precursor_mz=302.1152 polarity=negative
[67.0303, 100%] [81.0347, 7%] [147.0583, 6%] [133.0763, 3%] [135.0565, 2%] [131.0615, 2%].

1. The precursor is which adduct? [M-H]-
2. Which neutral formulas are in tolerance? C15H17N3O4 (+1.9 ppm), C11H24F2NO2PS (-2.9 ppm), C13H22NO5P (-3.6 ppm), C12H21ClF3NO2 (+3.9 ppm); 37 CHNOPSFCl formulas within 10 ppm
3. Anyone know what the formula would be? C15H17N3O4
4. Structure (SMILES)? Cc1ccoc1C(=O)N1CCCC(n2cc(C(=O)O)cn2)C1
5. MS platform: Bruker timsTOF Pro 2
6. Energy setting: 40 eV
7. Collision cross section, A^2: 178.6
